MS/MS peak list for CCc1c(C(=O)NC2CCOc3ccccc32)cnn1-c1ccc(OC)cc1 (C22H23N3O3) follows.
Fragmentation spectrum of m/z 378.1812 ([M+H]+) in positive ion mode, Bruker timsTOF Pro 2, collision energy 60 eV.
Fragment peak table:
strong (>30%): 105.0709 [C8H9+] 162.0921 [C10H12NO+] 186.0800 [C11H10N2O+]
medium (5-30%): 77.0398 [C6H5+] 147.0679 [C9H9NO+] 160.1003 [C10H12N2+] 188.0955 [C11H12N2O+] 214.0745 [C12H10N2O2+]
CCS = 200.9
